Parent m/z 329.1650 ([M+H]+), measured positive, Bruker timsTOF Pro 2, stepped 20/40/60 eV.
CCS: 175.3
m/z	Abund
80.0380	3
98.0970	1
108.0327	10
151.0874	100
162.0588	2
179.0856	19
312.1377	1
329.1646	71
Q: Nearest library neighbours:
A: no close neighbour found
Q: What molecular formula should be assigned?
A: C14H24N4O3S
Q: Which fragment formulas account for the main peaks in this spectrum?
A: 151.0874 C8H11N2O+; 108.0327 C5H4N2O+
Q: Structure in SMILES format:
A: CC(C)Cc1cc(C(=O)N2CCCC(CS(N)(=O)=O)C2)[nH]n1
